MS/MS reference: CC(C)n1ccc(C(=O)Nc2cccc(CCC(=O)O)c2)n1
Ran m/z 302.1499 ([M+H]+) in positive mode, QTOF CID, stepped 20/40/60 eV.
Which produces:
mz,intensity
302.150,4
284.140,6
266.129,3
148.076,7
137.071,99
95.024,100
Collision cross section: 172.6
